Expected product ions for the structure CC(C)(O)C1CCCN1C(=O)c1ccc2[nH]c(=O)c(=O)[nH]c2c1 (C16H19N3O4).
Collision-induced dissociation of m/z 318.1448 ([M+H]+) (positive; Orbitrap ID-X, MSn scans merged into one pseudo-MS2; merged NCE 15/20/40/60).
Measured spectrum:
78.0338, 0.140
105.0448, 0.393
112.1121, 0.426
133.0398, 0.129
151.0506, 0.283
161.0349, 0.292
189.0296, 1.000
300.1343, 0.792
